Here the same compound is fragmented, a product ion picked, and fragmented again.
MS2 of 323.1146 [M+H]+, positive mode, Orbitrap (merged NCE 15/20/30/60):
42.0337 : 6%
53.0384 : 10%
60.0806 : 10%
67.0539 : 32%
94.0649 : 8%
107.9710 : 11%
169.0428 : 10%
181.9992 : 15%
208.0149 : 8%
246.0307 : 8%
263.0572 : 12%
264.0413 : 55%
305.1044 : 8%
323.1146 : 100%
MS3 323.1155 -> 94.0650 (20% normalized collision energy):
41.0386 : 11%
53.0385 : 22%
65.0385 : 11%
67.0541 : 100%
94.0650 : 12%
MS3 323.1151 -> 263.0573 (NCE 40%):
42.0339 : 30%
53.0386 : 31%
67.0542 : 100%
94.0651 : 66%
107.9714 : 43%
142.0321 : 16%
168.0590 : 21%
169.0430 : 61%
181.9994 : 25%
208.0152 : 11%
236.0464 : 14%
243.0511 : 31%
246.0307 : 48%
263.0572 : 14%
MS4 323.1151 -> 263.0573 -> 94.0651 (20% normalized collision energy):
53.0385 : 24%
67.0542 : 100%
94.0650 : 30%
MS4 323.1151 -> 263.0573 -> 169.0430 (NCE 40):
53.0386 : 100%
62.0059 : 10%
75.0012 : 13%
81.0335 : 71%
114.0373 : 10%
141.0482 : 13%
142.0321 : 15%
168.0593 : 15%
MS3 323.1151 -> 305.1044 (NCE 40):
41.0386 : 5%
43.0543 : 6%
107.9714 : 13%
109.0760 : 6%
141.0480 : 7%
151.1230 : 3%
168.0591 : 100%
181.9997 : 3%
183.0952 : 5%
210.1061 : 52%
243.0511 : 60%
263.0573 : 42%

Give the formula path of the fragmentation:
C12H18F3N4OS+ -(C6H10F3N3OS)-> C6H8N+
C12H18F3N4OS+ -(C3H8O)-> C9H10F3N4S+ -(C3H2F3N3S)-> C6H8N+
C12H18F3N4OS+ -(H2O)-> C12H16F3N4S+
{"formula": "C12H17F3N4OS", "smiles": "C1C(C(=O)NCCC)CCCN1c1nc(C(F)(F)F)ns1"}
